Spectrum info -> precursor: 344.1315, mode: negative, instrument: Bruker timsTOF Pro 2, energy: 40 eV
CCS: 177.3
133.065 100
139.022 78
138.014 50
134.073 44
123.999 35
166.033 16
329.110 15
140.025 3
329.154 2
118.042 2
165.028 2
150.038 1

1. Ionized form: [M-H]-
2. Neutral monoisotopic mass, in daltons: 345.1399
3. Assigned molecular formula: C19H23NO3S
4. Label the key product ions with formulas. 329.110 C18H19NO3S-; 166.033 C8H8NOS-; 139.022 C7H7OS-; 138.014 C7H6OS-; 134.073 C9H10O-; 133.065 C9H9O-; 123.999 C6H4OS-
5. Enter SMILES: CN(Cc1ccc(S(C)=O)cc1)C(=O)C(C)(C)c1ccc(O)cc1
